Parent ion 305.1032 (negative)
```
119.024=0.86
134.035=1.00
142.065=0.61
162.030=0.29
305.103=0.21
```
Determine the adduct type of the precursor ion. [M-H]-. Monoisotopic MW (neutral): 306.1117. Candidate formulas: C11H21F3O4S (-2.6 ppm), C10H19N4O5P (+3.8 ppm), C17H14N4O2 (-3.9 ppm); 26 CHNOPSFCl formulas within 5 ppm. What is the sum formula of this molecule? C17H14N4O2. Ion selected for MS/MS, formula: C17H13N4O2-. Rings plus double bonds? 13. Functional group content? benzene ring; pyridine; indole. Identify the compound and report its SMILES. O=c1ccc(-c2noc(CCc3c[nH]c4ccccc34)n2)c[nH]1. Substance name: 5-{5-[2-(1H-INDOL-3-YL)ETHYL]-1,2,4-OXADIAZOL-3-YL}-1,2-DIHYDROPYRIDIN-2-ONE. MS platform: Orbitrap ID-X. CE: NCE 20.
